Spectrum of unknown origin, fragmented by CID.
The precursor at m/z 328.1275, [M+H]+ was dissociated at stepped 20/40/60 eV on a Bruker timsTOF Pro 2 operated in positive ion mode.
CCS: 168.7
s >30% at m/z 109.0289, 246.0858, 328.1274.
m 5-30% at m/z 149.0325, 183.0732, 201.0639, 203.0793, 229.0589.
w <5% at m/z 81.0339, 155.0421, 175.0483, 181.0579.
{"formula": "C15H16F3N3O2", "groups": "amide, piperidine, furan, pyrazole, trifluoromethyl", "smiles": "Cc1ccoc1C(=O)N1CCCC(c2cc(C(F)(F)F)[nH]n2)C1", "name": "1-(3-methylfuran-2-carbonyl)-3-[5-(trifluoromethyl)-1H-pyrazol-3-yl]piperidine"}
